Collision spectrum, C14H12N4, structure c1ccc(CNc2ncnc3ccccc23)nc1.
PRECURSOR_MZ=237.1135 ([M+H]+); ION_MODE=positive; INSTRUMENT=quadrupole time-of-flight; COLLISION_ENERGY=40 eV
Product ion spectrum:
Peak m/z | Int. | assignment
---: | ---: | ---:
92.050 | 999 | C6H6N+
131.061 | 332 | C8H7N2+
107.060 | 114 | C6H7N2+
158.072 | 92 | C9H8N3+
220.088 | 86 | C14H10N3+
65.038 | 82 | 
80.049 | 60 | C5H6N+
109.076 | 49 | C6H9N2+
Collision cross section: 151.0
